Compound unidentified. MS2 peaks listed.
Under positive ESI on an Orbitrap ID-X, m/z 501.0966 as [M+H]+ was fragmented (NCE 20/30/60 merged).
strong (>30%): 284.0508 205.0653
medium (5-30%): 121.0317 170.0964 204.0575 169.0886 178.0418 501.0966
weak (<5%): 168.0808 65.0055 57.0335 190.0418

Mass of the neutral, [M+H]+ basis: 501.0966 - 1.0073 = 500.0893 Da
Accurate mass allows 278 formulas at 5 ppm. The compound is C21H20ClF3N4O3S (-0.7 ppm, 12 rings plus double bonds).
Main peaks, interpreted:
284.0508 C13H15ClNO2S+, loss of C8H6F3N3O
204.0575 C12H11ClN+, loss of C9H10F3N3O3S
178.0418 C10H9ClN+, loss of C11H12F3N3O3S
170.0964 C12H12N+, loss of C9H9ClF3N3O3S
168.0808 C12H10N+, loss of C9H11ClF3N3O3S
121.0317 C4H9O2S+, loss of C17H12ClF3N4O
65.0055 CH5OS+, loss of C20H16ClF3N4O2
Answer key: Rilematovir (C21H20ClF3N4O3S); SMILES CS(=O)(=O)CCCn1c(Cn2c(=O)n(CC(F)(F)F)c3ccncc32)cc2cc(Cl)ccc21
